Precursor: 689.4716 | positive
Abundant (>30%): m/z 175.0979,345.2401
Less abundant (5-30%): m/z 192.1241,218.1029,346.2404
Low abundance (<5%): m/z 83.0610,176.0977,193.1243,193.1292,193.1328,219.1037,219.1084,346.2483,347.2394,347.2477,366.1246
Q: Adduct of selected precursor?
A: [2M+H]+
Q: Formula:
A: C18H28N6O
Q: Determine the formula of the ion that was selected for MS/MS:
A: C36H57N12O2+
Q: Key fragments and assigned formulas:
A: 345.2401 C18H29N6O+; 218.1029 C10H12N5O+; 192.1241 C9H14N5+; 175.0979 C9H11N4+
Q: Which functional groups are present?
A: urea, imidazole
Q: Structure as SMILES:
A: Cn1ccnc1C(NC(=O)NC1(C)C(C)(C)C1(C)C)c1nccn1C
Q: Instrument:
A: Bruker timsTOF Pro 2
Q: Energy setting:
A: 20/40/60 eV combined
Q: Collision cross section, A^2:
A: 259.3
